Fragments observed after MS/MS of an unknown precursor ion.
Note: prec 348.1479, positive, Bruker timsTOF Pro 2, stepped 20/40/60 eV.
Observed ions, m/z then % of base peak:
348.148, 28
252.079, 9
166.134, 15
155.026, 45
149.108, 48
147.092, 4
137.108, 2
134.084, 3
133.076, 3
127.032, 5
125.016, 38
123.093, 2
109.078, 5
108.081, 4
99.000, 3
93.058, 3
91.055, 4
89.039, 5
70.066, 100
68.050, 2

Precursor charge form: [M+H]+. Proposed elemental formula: C18H22ClN3O2. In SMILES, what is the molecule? COc1cccc(Cl)c1CC(=O)N1CCCC1c1cn(C)nc1C.
